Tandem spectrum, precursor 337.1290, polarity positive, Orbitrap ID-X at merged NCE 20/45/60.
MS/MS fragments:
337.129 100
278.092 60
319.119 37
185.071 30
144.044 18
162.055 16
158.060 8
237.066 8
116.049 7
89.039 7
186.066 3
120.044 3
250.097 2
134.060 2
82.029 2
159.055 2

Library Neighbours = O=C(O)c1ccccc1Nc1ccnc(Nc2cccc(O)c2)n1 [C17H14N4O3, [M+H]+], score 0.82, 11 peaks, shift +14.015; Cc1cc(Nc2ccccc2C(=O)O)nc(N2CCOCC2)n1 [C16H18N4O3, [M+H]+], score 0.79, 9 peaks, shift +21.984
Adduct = [M+H]+
Formula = C18H16N4O3
Smiles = N(c1cc(C)nc(Nc2cccc(O)c2)n1)c1ccccc1C(=O)O
